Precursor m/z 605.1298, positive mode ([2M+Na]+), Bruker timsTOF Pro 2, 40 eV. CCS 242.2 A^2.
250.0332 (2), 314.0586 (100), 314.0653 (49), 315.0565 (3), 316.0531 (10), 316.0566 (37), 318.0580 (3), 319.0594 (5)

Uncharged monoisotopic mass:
291.0696
From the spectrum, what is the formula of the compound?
C12H18ClNO3S
